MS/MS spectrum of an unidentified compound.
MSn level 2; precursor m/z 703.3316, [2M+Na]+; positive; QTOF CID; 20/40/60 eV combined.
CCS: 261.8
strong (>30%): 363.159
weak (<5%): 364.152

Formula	C19H21FN4O
Smiles	Cc1cc(C(=O)N(C)C(C)c2ccccc2F)c2c(C)nn(C)c2n1
